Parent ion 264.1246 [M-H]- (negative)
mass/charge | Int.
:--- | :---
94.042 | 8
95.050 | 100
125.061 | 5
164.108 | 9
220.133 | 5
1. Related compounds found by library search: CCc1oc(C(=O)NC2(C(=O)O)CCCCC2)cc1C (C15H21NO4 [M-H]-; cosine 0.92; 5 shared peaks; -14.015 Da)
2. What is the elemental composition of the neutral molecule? C14H19NO4
3. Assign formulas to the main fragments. 220.133 C13H18NO2-, 164.108 C10H14NO-, 125.061 C7H9O2-, 95.050 C6H7O-, 94.042 C6H6O-
4. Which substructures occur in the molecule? carboxylic acid; amide; furan
5. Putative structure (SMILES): CCc1ccc(C(=O)NC2(C(=O)O)CCCCC2)o1
6. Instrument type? Bruker timsTOF Pro 2
7. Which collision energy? 40 eV
8. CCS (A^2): 169.2
